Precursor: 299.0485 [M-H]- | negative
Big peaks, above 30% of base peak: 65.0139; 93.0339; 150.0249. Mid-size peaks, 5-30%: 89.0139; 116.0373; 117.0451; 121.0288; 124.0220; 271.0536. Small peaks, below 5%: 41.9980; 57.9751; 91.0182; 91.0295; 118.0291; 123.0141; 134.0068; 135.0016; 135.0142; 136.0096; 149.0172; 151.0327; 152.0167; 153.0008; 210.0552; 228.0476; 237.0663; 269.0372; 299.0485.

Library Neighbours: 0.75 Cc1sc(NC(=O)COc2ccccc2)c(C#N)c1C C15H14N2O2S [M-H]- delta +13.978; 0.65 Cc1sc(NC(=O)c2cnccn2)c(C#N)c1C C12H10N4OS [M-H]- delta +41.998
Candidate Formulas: C9H13N6O2PS (-0.2 ppm), C9H15Cl2FN4O2 (+0.6 ppm), C17H13ClO3 (+1.5 ppm), C15H12N2O3S (-3.6 ppm), C11H14ClN4O2P (+5.0 ppm); 32 CHNOPSFCl formulas within 5 ppm
Formula: C15H12N2O3S
Precursor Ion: C15H11N2O3S-
Fragments: 271.0536 C14H11N2O2S-; 150.0249 C7H6N2S-; 124.0220 C6H6NS-; 121.0288 C7H5O2-; 93.0339 C6H5O-
Diagnostic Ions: 41.9980 = cyanate
Smiles: c12cc(C(=O)Nc3sc(C)c(C)c3C#N)ccc1OCO2
Instrument: Orbitrap ID-X
Collision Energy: NCE 60
